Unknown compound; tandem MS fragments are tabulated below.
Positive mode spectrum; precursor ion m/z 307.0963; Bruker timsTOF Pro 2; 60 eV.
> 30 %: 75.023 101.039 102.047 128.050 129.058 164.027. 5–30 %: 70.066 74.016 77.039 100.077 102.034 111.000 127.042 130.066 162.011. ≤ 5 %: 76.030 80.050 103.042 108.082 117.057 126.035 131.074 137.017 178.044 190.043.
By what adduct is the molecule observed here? [M+H]+. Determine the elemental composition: C14H15ClN4O2. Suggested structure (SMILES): O=C(O)C1CCCN1Cc1cn(-c2ccc(Cl)cc2)nn1. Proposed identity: (2R)-1-{[1-(4-chlorophenyl)-1H-1,2,3-triazol-4-yl]methyl}pyrrolidine-2-carboxylic acid.
